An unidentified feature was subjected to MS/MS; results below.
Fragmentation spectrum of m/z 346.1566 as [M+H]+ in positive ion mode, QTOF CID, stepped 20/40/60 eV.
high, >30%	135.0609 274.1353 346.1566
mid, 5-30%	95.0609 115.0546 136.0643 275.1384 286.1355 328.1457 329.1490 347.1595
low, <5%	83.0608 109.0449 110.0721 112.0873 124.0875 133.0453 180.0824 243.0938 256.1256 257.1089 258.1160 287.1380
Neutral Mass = 345.1489
Precursor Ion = C18H21FN3O3+
Fragments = 328.1457 C18H19FN3O2+; 286.1355 C16H17FN3O+; 274.1353 C15H17FN3O+; 135.0609 C9H8F+; 133.0453 C9H6F+; 115.0546 C9H7+; 109.0449 C7H6F+; 95.0609 C5H7N2+
Neutral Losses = H2O (water) to 328.1457, C2H4O2 (acetic acid) to 286.1355
Diagnostic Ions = 109.0449 = fluorobenzyl
Formula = C18H20FN3O3
Rdbe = 10
Groups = carboxylic acid, amide, benzene ring, pyrazole, aryl fluoride
Smiles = Cc1nn(CCC(=O)O)c(C)c1NC(=O)C1CCc2cc(F)ccc21
Name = 3-[4-(5-fluoro-2,3-dihydro-1H-indene-1-amido)-3,5-dimethyl-1H-pyrazol-1-yl]propanoic acid
